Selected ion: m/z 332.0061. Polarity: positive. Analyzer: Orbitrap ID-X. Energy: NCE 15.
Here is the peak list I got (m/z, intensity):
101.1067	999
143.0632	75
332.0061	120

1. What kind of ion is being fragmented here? [M+H]+
2. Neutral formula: C11H14BrN3O2S
3. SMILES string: CN1CCN(C(=S)NC(=O)c2ccc(Br)o2)CC1
